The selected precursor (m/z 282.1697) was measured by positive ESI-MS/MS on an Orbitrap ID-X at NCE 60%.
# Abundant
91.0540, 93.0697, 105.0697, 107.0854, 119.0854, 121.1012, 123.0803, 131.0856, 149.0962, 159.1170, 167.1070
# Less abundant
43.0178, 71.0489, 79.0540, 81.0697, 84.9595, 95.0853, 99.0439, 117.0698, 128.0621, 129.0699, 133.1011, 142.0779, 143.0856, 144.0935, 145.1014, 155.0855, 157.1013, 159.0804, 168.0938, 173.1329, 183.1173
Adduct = [M+NH4]+
Formula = C15H20O4
Smiles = C=C(C(=O)O)C1CC2(C)C(=O)CCC23OC1CC3C
Name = Ambrosic acid
Main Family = Asteraceae
